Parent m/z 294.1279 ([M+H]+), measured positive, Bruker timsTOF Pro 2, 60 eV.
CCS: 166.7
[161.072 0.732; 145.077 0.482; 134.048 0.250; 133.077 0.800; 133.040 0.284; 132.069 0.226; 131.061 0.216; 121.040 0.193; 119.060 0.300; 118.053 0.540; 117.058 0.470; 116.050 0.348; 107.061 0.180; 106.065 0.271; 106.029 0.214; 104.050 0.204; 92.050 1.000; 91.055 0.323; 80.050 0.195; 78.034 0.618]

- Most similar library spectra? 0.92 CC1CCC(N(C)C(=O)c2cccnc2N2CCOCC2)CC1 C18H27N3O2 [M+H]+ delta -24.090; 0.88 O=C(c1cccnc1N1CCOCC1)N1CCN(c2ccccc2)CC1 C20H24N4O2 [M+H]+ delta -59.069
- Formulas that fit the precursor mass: C8H18F3N3O5 (+2.6 ppm), C14H19N3O2S (+2.8 ppm), C13H24ClNO2S (-3.4 ppm), C10H19N3O7 (-5.7 ppm); 27 CHNOPSFCl formulas within 10 ppm
- Give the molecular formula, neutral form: C14H19N3O2S
- What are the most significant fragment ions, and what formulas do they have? 161.072 C9H9N2O+; 145.077 C9H9N2+; 133.077 C8H9N2+; 118.053 C7H6N2+; 78.034 C5H4N+
- Connectivity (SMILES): O=C(c1cccnc1N1CCOCC1)N1CCSCC1
- Identity: 4-[3-(thiomorpholine-4-carbonyl)pyridin-2-yl]morpholine
